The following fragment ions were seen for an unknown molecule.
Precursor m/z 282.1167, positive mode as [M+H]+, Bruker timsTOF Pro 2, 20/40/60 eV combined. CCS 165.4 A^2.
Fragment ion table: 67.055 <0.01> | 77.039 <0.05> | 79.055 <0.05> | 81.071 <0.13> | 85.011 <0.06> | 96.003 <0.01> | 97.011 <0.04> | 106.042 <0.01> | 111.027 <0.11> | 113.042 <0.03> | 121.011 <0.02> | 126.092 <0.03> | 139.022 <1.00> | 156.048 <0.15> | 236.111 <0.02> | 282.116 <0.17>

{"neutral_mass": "281.1086", "precursor_ion": "C14H20NO3S+", "fragments": "156.048 C7H10NOS+; 139.022 C7H7OS+; 81.071 C6H9+", "formula": "C14H19NO3S", "rdbe": "6", "groups": "carboxylic acid; amide; thiophene", "smiles": "CCc1ccsc1C(=O)NC1CCC(C(=O)O)CC1", "name": "4-(3-ethylthiophene-2-amido)cyclohexane-1-carboxylic acid"}
